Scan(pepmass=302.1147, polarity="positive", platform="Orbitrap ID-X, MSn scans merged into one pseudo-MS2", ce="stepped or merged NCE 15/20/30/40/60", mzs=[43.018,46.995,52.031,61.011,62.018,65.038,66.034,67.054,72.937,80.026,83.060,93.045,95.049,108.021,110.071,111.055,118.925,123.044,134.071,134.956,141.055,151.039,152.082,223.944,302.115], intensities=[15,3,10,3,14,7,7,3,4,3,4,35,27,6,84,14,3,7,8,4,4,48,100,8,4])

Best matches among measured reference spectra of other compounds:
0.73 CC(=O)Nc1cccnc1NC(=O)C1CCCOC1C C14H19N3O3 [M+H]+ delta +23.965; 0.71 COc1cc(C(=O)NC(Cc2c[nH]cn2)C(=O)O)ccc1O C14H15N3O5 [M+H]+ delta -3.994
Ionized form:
[M+H]+
Monoisotopic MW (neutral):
301.1063
Give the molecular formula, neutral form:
C15H15N3O4
Q: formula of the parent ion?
C15H16N3O4+
Which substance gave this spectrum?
2-{[3-(acetylamino)-2-pyridinyl]oxy}-5-methoxybenzamide
Q: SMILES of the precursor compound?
COc1ccc(Oc2ncccc2NC(C)=O)c(C(N)=O)c1
